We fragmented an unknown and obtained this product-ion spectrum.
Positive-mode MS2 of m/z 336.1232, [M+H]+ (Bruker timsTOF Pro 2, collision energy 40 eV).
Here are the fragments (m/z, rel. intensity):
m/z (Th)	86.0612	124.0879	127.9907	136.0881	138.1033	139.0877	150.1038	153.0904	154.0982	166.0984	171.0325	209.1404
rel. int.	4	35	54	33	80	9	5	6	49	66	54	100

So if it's [M+H]+, the molecule itself is 336.1232 - 1.0073 = 335.1159 Da.
Formula: C15H18ClN5O2, +3.0 ppm, RDBE 9 (one of 69 candidates at 10 ppm).
Observed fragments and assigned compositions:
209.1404 C10H17N4O+, loss of C5H2ClNO
171.0325 C7H8ClN2O+, loss of C8H11N3O
154.0982 C7H12N3O+, loss of C8H7ClN2O
138.1033 C7H12N3+, loss of C8H7ClN2O2
127.9907 C5H3ClNO+, loss of C10H16N4O
Formula C15H18ClN5O2 - structure CN(C)c1nccc(C2CN(C(=O)c3cc(Cl)c[nH]3)CCO2)n1.
